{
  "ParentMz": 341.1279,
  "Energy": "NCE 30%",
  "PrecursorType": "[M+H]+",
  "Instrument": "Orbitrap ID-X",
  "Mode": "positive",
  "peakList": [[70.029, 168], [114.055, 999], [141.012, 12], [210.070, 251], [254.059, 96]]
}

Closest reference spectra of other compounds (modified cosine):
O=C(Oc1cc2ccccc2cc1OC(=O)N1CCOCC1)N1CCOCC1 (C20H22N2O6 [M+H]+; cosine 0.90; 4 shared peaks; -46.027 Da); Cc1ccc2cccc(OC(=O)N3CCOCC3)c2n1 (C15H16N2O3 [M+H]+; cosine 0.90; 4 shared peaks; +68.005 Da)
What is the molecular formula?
C14H20N4O4S
Record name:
N-(5-methyl-1,3-thiazol-2-yl)-N-(morpholine-4-carbonyl)morpholine-4-carboxamide
What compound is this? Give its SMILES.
Cc1cnc(N(C(=O)N2CCOCC2)C(=O)N2CCOCC2)s1
